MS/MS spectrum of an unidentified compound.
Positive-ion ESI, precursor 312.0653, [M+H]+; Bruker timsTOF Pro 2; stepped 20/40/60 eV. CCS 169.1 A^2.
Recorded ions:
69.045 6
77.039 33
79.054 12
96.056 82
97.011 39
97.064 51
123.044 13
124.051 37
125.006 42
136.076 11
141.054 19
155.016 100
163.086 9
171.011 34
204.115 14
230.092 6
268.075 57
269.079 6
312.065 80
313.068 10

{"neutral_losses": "CO2 (carbon dioxide) to 268.075", "formula": "C12H13N3O5S", "smiles": "COc1ccccc1S(=O)(=O)Nc1cnn(C)c1C(=O)O", "name": "4-(2-methoxybenzenesulfonamido)-1-methyl-1H-pyrazole-5-carboxylic acid"}
